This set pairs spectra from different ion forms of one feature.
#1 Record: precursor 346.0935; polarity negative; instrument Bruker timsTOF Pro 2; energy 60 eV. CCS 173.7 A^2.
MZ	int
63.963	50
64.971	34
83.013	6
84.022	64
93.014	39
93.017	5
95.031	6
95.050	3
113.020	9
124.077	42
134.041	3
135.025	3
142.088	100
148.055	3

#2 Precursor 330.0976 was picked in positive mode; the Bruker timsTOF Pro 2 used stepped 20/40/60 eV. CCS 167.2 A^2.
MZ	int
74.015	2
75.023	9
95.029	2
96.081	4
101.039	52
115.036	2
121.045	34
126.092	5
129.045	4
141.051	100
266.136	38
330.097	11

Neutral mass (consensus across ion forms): 347.1008 from 346.0935 as [M-H]-, 347.1009 from 330.0976 as [M+H-H2O]+
Question: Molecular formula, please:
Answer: C15H19F2NO4S
Question: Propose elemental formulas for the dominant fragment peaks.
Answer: from the [M-H]- precursor, 142.088 C7H12NO2-, 124.077 C7H10NO-, 93.014 C6H2F-, 84.022 C4H4O2-, 63.963 O2S-
Question: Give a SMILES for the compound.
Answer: C(C(=O)O)C1CCCN(S(=O)(=O)CCc2c(F)cccc2F)C1
Question: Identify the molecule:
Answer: 2-{1-[2-(2,6-difluorophenyl)ethanesulfonyl]piperidin-3-yl}acetic acid
